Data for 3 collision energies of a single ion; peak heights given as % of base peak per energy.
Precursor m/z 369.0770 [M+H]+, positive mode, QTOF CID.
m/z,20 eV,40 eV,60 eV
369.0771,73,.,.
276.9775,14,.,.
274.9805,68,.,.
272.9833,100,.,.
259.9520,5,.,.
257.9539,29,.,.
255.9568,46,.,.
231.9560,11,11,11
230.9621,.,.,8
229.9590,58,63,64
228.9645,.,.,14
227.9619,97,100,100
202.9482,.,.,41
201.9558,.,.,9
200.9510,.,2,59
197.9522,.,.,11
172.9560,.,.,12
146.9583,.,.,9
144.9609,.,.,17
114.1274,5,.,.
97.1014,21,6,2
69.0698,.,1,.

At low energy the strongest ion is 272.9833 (C10H7Cl2N2O3+), but at high energy 227.9619 (C9H4Cl2NO2+) outgrows it.
formula: C17H18Cl2N2O3
smiles: CC1CCC(NC(=O)CN2C(=O)c3cc(Cl)c(Cl)cc3C2=O)CC1
